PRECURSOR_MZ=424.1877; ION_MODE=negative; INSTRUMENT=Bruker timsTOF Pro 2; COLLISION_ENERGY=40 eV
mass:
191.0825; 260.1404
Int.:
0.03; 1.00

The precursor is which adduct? [M+HCOO]-. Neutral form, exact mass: 379.1896. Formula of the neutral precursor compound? C22H25N3O3. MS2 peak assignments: 260.1404 C14H18N3O2-. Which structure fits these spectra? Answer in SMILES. NC(=O)c1ccc(CNC(=O)C2CCCN(C(=O)Cc3ccccc3)C2)cc1.
